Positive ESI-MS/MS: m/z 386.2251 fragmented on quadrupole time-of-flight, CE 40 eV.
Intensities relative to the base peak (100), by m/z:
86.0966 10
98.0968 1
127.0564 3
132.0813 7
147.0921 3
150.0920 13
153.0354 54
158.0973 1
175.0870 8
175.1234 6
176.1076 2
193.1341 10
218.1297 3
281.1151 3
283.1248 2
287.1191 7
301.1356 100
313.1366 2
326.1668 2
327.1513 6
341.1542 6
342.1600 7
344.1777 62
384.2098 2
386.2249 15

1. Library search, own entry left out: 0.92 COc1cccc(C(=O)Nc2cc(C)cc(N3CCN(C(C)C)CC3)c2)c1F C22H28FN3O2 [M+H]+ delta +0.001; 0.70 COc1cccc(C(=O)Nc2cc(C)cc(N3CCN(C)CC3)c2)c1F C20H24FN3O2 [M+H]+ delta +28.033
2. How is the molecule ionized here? [M+H]+
3. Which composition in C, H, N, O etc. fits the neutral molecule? C22H28FN3O2
4. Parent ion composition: C22H29FN3O2+
5. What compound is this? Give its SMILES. c1c(OC)ccc(C(=O)Nc2cc(C)cc(N3CCN(C(C)C)CC3)c2)c1F
